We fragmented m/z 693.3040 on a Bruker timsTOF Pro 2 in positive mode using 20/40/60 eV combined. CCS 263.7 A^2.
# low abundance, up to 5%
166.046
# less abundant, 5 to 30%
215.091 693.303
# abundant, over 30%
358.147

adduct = [2M+Na]+
neutral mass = 335.1569
formula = C13H20F3N5O2
groups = alcohol, urea, trifluoromethyl
smiles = CN(CC(O)C(F)(F)F)C(=O)Nc1ncn(C2CCCCC2)n1
